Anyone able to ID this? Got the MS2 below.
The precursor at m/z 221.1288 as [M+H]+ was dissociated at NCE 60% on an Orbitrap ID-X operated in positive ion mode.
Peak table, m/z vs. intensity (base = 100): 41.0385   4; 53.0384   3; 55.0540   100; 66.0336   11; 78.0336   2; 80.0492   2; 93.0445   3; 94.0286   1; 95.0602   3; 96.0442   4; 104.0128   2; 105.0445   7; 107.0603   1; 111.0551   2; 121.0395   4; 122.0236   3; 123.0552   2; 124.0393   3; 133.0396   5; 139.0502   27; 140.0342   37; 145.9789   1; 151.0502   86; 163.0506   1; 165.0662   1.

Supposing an [M+H]+ ion, M works out to 221.1288 - 1.0073 = 220.1215 Da.
Accurate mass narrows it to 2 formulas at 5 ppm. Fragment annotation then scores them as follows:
C12H16N2O2 +1.6 ppm, 87%
C9H17FN2O3 -3.6 ppm, 34%
Assigned: C12H16N2O2; ppm error +1.6; rings + double bonds 6.
Taking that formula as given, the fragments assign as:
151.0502 C7H7N2O2+, loss of C5H10
139.0502 C6H7N2O2+, loss of C6H10
133.0396 C7H5N2O+, loss of C5H12O
105.0445 C6H5N2+, loss of C6H12O2
55.0540 C4H7+, loss of C8H10N2O2
Fragment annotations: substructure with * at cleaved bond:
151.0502 *CN(*)c1cc(C(=O)O)ccn1
139.0502 *N(*)c1cc(C(=O)O)ccn1
Structure: CC1CCCCN1c1cc(C(=O)O)ccn1 (C12H16N2O2).
Mirror-image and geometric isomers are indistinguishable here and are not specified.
